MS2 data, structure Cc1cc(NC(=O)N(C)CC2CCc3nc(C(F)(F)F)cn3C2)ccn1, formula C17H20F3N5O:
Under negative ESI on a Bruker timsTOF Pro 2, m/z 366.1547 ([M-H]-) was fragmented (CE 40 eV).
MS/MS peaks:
high at m/z 107.0611 [C6H7N2-] / 232.1074 [C10H13F3N3-].
mid at m/z 148.0249 / 177.0944 / 189.0637 [C8H8F3N2-].
Ion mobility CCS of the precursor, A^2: 199.0
